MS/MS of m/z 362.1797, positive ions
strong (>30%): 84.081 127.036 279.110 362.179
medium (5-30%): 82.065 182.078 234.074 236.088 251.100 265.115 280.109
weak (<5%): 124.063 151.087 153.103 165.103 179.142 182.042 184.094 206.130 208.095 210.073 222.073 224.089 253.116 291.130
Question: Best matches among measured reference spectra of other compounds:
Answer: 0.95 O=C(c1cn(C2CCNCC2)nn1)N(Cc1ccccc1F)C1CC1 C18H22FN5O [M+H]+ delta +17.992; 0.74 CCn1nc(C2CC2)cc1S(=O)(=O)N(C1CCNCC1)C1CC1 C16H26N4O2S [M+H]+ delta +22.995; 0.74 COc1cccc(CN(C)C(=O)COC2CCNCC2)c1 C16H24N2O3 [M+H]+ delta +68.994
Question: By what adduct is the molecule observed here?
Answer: [M+H]+
Question: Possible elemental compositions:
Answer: C18H21F2N5O (+2.8 ppm), C19H30Cl2FN (-4.2 ppm), C10H25F2N7O3S (+4.6 ppm), C15H25F2N5OS (-6.5 ppm), C17H29ClFN3S (-8.4 ppm); 52 CHNOPSFCl formulas within 10 ppm
Question: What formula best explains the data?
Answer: C18H21F2N5O
Question: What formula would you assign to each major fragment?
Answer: 127.036 C7H5F2+; 84.081 C5H10N+; 82.065 C5H8N+
Question: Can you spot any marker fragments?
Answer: 84.081 = tetrahydropyridinium (piperidine type)
Question: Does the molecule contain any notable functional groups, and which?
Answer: amide, secondary amine, benzene ring, piperidine, aryl fluoride
Question: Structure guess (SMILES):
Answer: O=C(c1cn(C2CCNCC2)nn1)N(Cc1ccc(F)cc1F)C1CC1
Question: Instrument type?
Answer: Bruker timsTOF Pro 2
Question: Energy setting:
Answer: 20 eV
Question: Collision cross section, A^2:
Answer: 187.7
